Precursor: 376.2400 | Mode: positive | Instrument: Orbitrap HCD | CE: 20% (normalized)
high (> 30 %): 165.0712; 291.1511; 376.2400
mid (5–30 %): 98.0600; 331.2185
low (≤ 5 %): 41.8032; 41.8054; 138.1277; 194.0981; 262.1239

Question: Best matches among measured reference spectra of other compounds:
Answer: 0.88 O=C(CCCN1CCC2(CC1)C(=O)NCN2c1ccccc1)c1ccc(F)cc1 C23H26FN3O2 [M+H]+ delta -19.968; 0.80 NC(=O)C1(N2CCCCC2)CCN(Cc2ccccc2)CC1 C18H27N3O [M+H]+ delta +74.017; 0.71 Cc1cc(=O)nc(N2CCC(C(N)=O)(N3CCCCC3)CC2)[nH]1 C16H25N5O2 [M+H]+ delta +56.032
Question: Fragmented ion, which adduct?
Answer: [M+H]+
Question: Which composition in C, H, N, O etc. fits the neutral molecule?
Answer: C21H30FN3O2
Question: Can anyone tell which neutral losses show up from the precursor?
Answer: CH3NO (formamide (or NH3 + CO)) to 331.2185, C5H11N (piperidine) to 291.1511
Question: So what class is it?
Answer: Organooxygen compounds / Carbonyl compounds
Question: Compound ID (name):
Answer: Pipamperone
Question: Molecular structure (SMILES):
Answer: NC(=O)C1(N2CCCCC2)CCN(CCCC(=O)c2ccc(F)cc2)CC1
